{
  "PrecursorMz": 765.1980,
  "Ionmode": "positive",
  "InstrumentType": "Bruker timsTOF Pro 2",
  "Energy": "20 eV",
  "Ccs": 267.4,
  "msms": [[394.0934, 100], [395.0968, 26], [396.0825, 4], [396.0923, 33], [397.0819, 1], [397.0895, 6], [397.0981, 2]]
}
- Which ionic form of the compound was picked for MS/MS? [2M+Na]+
- What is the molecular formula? C19H18ClN3O3
